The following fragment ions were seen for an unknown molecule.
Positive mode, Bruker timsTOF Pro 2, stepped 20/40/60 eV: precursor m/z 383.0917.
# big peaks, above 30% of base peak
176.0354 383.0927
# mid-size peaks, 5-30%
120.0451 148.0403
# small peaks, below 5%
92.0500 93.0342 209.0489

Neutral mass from [M+H]+: 383.0917 - 1.0073 = 382.0844 Da.
Accurate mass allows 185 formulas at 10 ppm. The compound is C19H15ClN4O3 (+3.0 ppm, 14 rings plus double bonds).
My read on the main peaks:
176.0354 C9H6NO3+, loss of C10H10ClN3
148.0403 C8H6NO2+, loss of C11H10ClN3O
120.0451 C7H6NO+, loss of C12H10ClN3O2
It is N-[1-(4-chlorophenyl)-3-methyl-1H-pyrazol-5-yl]-3-methyl-2-oxo-2,3-dihydro-1,3-benzoxazole-7-carboxamide, C19H15ClN4O3; SMILES string c1ccc2c(oc(=O)n2C)c1C(=O)Nc1cc(C)nn1-c1ccc(Cl)cc1.
